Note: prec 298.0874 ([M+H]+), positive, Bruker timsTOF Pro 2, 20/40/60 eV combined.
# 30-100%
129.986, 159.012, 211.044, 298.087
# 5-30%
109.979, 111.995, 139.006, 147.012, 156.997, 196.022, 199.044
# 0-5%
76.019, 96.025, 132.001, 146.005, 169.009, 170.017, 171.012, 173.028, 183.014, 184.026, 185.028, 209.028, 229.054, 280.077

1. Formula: C12H13ClFN5O
2. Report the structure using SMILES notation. OC1(Cn2ccnn2)CCN(c2ncc(Cl)cc2F)C1
